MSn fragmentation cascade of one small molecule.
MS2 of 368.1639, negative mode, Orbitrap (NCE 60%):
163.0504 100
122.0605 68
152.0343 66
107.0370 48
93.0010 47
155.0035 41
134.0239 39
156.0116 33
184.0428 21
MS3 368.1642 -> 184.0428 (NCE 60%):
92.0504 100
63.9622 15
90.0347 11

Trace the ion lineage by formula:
C17H26N3O4S- -(C9H16N2O2)-> C8H10NO2S-
adduct	[M-H]-
formula	C17H27N3O4S
smiles	CCN1CCCC1CNC(=O)c1cc(S(=O)(=O)CC)c(N)cc1OC
name	amisulpride
